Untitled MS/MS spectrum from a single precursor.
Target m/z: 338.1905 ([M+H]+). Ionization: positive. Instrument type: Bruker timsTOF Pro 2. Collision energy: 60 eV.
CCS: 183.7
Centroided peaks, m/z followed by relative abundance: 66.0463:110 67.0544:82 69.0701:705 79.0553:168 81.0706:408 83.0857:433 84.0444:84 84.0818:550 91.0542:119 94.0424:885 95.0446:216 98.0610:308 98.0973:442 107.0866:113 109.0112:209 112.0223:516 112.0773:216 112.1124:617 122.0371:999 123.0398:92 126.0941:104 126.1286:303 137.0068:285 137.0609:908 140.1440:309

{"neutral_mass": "337.1824", "precursor_ion": "C17H28N3O2S+", "fragments": "112.1124 C7H14N+; 84.0818 C5H10N+; 69.0701 C5H9+", "formula": "C17H27N3O2S", "rdbe": "6", "groups": "amide; urea; thiophene", "smiles": "CCCC1CCCN(C(=O)CC(NC(N)=O)c2cccs2)CC1"}
